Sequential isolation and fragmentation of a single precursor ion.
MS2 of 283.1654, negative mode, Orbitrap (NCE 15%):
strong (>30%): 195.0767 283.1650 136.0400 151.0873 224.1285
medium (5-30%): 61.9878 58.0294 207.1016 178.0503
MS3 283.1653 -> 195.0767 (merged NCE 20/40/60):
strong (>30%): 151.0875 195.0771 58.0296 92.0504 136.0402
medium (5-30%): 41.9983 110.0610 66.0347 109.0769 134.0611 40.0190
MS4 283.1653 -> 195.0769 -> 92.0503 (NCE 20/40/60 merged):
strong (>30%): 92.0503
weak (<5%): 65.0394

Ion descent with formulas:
C14H23N2O4- -(C5H12O)-> C9H11N2O3- -(C3H5NO3)-> C6H6N-
Question: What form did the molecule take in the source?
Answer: [M-H]-
Question: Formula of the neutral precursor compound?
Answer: C14H24N2O4
Question: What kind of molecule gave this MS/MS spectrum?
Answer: Carboxylic acids and derivatives / Amino acids, peptides, and analogues
Question: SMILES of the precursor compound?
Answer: CCC(CC)OC1C=C(C(=O)O)CC(N)C1NC(C)=O
Question: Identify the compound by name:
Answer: Oseltamivir acid
